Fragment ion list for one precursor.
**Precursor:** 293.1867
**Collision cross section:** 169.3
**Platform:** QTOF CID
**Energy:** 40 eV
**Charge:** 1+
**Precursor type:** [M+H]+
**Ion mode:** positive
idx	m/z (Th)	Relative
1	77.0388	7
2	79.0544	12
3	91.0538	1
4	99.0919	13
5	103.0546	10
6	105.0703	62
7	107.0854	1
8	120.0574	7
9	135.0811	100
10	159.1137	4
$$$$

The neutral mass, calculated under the [M+H]+ assumption, is 293.1867 - 1.0073 = 292.1794 Da.
Filtering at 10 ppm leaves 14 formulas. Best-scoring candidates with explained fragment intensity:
C16H24N2O3 +2.5 ppm, 99%
C14H21FN6 -6.0 ppm, 48%
C9H21FN8O2 +7.8 ppm, 17%
The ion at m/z 159.1137 discriminates the candidates: C16H24N2O3 gives C7H15N2O2+, while C14H21FN6 offers no subformula.
Looks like C16H24N2O3 is the answer: fragments fit, +2.5 ppm, RDBE 6.
Key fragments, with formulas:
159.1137 C7H15N2O2+, loss of C9H10O
135.0811 C9H11O+, loss of C7H14N2O2
120.0574 C8H8O+, loss of C8H17N2O2
105.0703 C8H9+, loss of C8H16N2O3
103.0546 C8H7+, loss of C8H18N2O3
99.0919 C5H11N2+, loss of C11H14O3
79.0544 C6H7+, loss of C10H18N2O3
77.0388 C6H5+, loss of C10H20N2O3; phenyl
These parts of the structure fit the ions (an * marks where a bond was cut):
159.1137 *N1CCN(CCC(=O)O)CC1
135.0811 *C(C)c1ccccc1OC
105.0703 *c1ccccc1C(*)C
103.0546 *c1ccccc1C(*)C
The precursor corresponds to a C16H24N2O3 species with structure COc1ccccc1C(C)N1CCN(CCC(=O)O)CC1.
No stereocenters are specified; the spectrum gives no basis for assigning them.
